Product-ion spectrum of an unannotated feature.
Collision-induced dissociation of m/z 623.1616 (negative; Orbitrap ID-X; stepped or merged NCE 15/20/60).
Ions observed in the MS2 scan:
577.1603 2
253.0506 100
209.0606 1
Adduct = [M+HCOO]-
Neutral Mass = 578.1636
Precursor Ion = C28H31O16-
Fragments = 253.0506 C15H9O4-
Formula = C27H30O14
Groups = phenol, alcohol, glycoside, benzene ring
Smiles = O=c1cc(-c2ccccc2)oc2cc(OC3OC(COC4OC(CO)C(O)C(O)C4O)C(O)C(O)C3O)cc(O)c12
Name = Chrysin 7-O-beta-gentiobioside
